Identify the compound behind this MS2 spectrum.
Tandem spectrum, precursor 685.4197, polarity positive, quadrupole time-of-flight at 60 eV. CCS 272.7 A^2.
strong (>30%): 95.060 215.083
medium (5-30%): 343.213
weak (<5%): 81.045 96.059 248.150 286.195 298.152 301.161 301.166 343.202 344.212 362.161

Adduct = [2M+H]+
Formula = C19H26N4O2
Smiles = CC1CN(C(=O)c2ccc(OCc3nccn3C)cc2)CC1N(C)C
